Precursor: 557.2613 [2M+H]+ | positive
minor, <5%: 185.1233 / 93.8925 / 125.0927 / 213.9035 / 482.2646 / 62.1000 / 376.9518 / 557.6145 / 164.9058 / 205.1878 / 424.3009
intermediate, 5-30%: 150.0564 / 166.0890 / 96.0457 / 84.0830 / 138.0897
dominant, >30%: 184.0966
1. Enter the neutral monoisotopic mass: 278.1267
2. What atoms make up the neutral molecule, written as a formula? C14H18N2O4
3. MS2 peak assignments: 184.0966 C9H14NO3+, 150.0564 C8H8NO2+, 138.0897 C8H12NO+, 96.0457 C5H6NO+
4. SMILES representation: c1cccn(CCC(=O)N2CCC(C)(C(=O)O)C2)c1=O
5. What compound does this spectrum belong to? 3-methyl-1-[3-(2-oxo-1,2-dihydropyridin-1-yl)propanoyl]pyrrolidine-3-carboxylic acid
6. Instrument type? Bruker timsTOF Pro 2
7. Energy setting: 60 eV
8. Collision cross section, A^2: 208.1
